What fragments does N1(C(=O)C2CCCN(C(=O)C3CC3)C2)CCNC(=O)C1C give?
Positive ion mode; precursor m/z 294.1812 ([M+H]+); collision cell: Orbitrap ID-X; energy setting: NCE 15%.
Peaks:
ProductMz | 294.181 | 180.102 | 226.155 | 152.107
Int. | 100 | 50 | 4 | 4
annotation | C15H24N3O3+ | C10H14NO2+ | C11H20N3O2+ | C9H14NO+
